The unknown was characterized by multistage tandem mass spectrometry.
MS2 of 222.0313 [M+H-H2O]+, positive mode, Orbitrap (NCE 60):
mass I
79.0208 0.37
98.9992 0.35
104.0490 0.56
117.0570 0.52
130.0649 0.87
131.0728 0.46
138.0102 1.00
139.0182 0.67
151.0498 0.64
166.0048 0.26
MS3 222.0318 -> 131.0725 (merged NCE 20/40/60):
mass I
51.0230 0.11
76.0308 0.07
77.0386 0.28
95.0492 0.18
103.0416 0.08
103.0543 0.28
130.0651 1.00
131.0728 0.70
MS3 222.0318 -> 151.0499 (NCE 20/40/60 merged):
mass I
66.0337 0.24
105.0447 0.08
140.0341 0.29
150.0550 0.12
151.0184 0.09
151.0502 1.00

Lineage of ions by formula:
C11H9ClNO2+ -(C2ClO2)-> C9H9N+
{"formula": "C11H10ClNO3", "smiles": "O=C1CCCN1c1ccc(Cl)c(C(=O)O)c1", "name": "2-CHLORO-5-(2-OXOPYRROLIDIN-1-YL)BENZOIC ACID"}
